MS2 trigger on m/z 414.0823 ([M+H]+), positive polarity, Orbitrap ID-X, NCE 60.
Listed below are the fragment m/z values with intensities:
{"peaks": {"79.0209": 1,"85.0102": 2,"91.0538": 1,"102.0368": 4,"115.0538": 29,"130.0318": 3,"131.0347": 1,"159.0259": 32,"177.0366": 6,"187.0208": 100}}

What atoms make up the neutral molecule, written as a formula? C21H19NO4S2. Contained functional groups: amide, methoxy, benzene ring, thiophene. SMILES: COc1ccc(S(=O)(=O)C2CN(C(=O)c3ccc(-c4cccs4)cc3)C2)cc1.
